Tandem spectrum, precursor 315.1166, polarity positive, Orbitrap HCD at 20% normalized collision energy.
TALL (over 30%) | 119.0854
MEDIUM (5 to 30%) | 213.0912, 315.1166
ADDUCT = [M+H]+
NEUTRAL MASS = 314.1089
CANDIDATE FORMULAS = C17H15F5 (-0.2 ppm), C17H18N2O2S (+1.4 ppm), C8H19ClN6O5 (-3.9 ppm); 25 CHNOPSFCl formulas within 5 ppm
FORMULA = C17H18N2O2S
FRAGMENTS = 119.0854 C9H11+
SMILES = Cc1ccc(C)c(CSC2=NCCN2C(=O)c2ccco2)c1
